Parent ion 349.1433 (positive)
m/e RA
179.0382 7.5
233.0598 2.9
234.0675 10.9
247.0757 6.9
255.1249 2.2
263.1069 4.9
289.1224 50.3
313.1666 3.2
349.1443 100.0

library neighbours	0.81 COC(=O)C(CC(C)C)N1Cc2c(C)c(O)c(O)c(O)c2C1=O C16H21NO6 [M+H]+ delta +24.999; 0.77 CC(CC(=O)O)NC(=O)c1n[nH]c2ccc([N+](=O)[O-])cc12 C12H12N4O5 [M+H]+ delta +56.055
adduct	[M+H]+
formula	C17H21ClN4O2
fragments	313.1666 C17H21N4O2+; 289.1224 C15H18ClN4+; 263.1069 C13H16ClN4+
smiles	COC(C)C(=O)Nc1cc(-c2nnc3n2CCCCC3)ccc1Cl
instrument	Bruker timsTOF Pro 2
collision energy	stepped 20/40/60 eV
ccs	184.8
